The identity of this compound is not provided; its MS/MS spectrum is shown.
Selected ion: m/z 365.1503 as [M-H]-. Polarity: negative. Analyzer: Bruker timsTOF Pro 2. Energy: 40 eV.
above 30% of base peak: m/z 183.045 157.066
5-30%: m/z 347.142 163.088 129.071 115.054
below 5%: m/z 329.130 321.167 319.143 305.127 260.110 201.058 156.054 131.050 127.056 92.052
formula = C21H22N2O4
smiles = CC(=O)NCc1ccc(NC(=O)CC2(C(=O)O)Cc3ccccc3C2)cc1
